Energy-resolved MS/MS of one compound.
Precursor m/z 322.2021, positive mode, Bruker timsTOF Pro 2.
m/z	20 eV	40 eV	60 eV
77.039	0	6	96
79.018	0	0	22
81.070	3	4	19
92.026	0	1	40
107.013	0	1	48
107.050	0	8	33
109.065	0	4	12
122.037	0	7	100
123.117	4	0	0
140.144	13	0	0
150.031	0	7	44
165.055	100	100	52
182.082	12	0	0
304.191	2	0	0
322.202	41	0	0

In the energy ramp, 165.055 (C9H9O3+) starts as the base peak and 122.037 (C7H6O2+) ends as it.
Adduct: [M+H]+
Fragments: 182.082 C9H12NO3+, 165.055 C9H9O3+, 150.031 C8H6O3+, 140.144 C9H18N+, 122.037 C7H6O2+, 109.065 C7H9O+, 107.050 C7H7O+, 92.026 C6H4O+
Formula: C18H27NO4
Smiles: COc1ccc(OC)c(C(=O)NC(CCO)C2CCCCC2)c1
